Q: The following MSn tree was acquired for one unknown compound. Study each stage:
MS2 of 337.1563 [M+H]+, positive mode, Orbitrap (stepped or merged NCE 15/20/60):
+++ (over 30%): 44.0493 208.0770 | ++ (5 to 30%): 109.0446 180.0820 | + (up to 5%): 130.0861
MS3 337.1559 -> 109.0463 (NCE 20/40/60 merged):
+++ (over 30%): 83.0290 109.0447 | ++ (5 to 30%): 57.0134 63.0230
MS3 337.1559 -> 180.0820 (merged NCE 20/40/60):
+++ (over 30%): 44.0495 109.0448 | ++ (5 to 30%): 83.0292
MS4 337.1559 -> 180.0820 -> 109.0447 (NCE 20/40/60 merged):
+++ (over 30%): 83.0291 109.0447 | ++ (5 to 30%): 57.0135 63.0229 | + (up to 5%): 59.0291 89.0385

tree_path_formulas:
C17H22FN2O4+ -(C7H11NO3)-> C10H11FNO+ -(C3H5NO)-> C7H6F+
Q: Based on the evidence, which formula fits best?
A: C17H21FN2O4
Q: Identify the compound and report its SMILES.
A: C1(C(=O)O)CCCN(C(=O)CN(C)C(=O)Cc2ccccc2F)C1
